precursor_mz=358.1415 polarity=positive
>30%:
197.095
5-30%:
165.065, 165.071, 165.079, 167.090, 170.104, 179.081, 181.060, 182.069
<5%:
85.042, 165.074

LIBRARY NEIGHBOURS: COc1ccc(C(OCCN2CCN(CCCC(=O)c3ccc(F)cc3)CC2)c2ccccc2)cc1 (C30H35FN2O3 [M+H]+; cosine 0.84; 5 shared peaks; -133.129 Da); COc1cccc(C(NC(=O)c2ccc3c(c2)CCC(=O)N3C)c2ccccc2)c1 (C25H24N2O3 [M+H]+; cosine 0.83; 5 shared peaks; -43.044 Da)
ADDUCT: [M+Na]+
FORMULA: C21H21NO3
FRAGMENTS: 197.095 C14H13O+
SMILES: COc1ccc(C(NC(=O)c2cc(C)oc2C)c2ccccc2)cc1
INSTRUMENT: Bruker timsTOF Pro 2
COLLISION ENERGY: 40 eV
CCS: 195.5
